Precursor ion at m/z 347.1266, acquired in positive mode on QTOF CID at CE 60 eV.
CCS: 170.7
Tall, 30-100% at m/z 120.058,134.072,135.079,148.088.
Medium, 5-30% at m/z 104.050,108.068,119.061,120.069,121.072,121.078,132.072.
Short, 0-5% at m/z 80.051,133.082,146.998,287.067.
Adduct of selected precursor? [M+H]+. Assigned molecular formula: C17H19ClN4O2. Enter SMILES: O=C(CN1CCc2cncnc2C1)NCCOc1cccc(Cl)c1.
